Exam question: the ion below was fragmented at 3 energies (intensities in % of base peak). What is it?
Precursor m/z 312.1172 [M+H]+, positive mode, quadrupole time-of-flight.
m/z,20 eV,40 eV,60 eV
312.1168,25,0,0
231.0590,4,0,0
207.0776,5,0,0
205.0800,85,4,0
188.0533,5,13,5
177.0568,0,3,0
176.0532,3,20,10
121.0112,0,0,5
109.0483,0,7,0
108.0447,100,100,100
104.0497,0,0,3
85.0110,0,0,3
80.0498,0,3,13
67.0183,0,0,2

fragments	205.0800 C11H13N2S+; 188.0533 C11H10NS+; 176.0532 C10H10NS+; 108.0447 C6H6NO+; 80.0498 C5H6N+
formula	C17H17N3OS
smiles	Cc1[nH]ccc1C(=O)NCCc1csc(-c2ccccc2)n1
